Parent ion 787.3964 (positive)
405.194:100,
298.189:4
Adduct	[2M+Na]+
Neutral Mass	382.2039
Formula	C18H30N4O3S
Fragments	298.189 C16H25N3NaO+
Smiles	CN(C(=O)C1c2cnn(C)c2CCN1S(C)(=O)=O)C1CCC(C)(C)CC1
Instrument	Bruker timsTOF Pro 2
Collision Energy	40 eV
Ccs	267.6
